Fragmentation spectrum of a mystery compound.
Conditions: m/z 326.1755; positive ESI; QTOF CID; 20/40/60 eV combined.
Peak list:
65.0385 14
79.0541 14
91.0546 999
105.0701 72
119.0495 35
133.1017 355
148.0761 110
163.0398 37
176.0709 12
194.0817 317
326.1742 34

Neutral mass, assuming [M+H]+: 326.1755 - 1.0073 = 325.1682 Da.
Only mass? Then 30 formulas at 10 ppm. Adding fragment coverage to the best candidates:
C20H23NO3 +1.3 ppm, 100%
C18H25F2NS +2.0 ppm, 90%
C17H24FNO4 -2.2 ppm, 100%
C17H27NO3S -9.0 ppm, 100%
Equal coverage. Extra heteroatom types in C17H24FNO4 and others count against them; C20H23NO3 stands (+1.3 ppm, RDBE 10).
With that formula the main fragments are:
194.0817 C10H12NO3+, loss of C10H12
163.0398 C9H7O3+, loss of C11H17N
148.0761 C9H10NO+, loss of C11H14O2
133.1017 C10H13+, loss of C10H11NO3
119.0495 C8H7O+, loss of C12H17NO2
105.0701 C8H9+, loss of C12H15NO3
91.0546 C7H7+, loss of C13H17NO3; benzyl/tropylium
Substructures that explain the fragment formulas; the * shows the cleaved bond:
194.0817 *N(C)C(=O)c1cccc(CC(=O)O)c1
163.0398 *C(=O)c1cccc(CC(=O)O)c1
133.1017 *C(c1ccccc1)C(C)C
What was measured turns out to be O=C(c1cccc(CC(=O)O)c1)N(C)C(c1ccccc1)C(C)C, i.e. C20H23NO3.
WARNING: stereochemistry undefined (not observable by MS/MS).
